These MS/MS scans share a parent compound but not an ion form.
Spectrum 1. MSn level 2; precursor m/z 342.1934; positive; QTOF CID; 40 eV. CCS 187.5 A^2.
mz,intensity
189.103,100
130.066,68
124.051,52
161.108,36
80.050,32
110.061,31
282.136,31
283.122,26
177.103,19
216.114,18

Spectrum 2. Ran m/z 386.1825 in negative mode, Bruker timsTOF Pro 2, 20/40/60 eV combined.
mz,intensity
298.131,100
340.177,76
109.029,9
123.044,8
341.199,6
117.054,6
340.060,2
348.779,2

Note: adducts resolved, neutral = 341.1861 from 342.1934 as [M+H]+; 341.1843 from 386.1825 as [M+HCOO]-.
Formula	C18H23N5O2
Fragments	from the [M+HCOO]- precursor, 340.177 C18H22N5O2-; 298.131 C15H16N5O2-
Smiles	CC(C)Oc1nccnc1NCC1CC(=O)N(C)C1c1ccncc1
Name	(4S,5R)-1-methyl-4-({[3-(propan-2-yloxy)pyrazin-2-yl]amino}methyl)-5-(pyridin-4-yl)pyrrolidin-2-one
